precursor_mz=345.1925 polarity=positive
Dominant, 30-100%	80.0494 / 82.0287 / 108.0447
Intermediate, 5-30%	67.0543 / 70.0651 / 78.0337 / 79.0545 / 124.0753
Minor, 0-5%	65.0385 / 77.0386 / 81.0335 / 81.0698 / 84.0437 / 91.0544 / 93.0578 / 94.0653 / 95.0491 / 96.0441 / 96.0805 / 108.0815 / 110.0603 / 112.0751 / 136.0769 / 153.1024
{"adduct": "[M+H]+", "neutral_mass": "344.1848", "formula": "C18H24N4O3", "fragments": "124.0753 C7H10NO+; 108.0447 C6H6NO+; 93.0578 C6H7N+; 82.0287 C4H4NO+; 81.0335 C5H5O+; 80.0494 C5H6N+; 78.0337 C5H4N+; 70.0651 C4H8N+", "diagnostic_ions": "70.0651 = pyrrolinium (proline/pyrrolidine immonium)", "groups": "urea; pyridine; pyrrolidine", "smiles": "c1(C)cc(C2CCCN2C(=O)NCc2cccnc2OC(C)C)on1", "instrument": "Bruker timsTOF Pro 2", "collision_energy": "60 eV", "ccs": "175.6"}
